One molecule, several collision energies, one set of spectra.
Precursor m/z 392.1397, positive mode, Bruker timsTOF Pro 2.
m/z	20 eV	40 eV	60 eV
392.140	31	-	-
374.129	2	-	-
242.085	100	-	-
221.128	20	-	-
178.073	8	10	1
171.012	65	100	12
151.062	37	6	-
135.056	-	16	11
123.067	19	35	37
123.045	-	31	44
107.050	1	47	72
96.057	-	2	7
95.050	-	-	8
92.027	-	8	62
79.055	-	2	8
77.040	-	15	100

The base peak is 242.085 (C11H16NO3S+) when the collision energy is low and 77.040 (C6H5+) when it is high.
How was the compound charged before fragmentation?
[M+H]+
Which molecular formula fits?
C17H21N5O4S
Can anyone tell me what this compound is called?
4-methoxy-N-{2-methyl-1-[3-(1-methyl-1H-pyrazol-3-yl)-1,2,4-oxadiazol-5-yl]propyl}benzene-1-sulfonamide
What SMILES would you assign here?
COc1ccc(S(=O)(=O)NC(c2nc(-c3ccn(C)n3)no2)C(C)C)cc1
